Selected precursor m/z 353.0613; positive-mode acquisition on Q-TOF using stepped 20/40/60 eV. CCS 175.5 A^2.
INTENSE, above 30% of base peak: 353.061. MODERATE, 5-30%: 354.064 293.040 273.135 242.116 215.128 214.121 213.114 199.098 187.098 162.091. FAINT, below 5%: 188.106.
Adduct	[M+H]+
Neutral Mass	352.0535
Fragments	213.114 C12H13N4+, 199.098 C11H11N4+, 187.098 C10H11N4+
Formula	C14H17BrN4O2
Groups	ester; methoxy; aryl bromide
Smiles	n12c(nnc1-c1cc(Br)cn1C)CCC(C(=O)OC)CC2
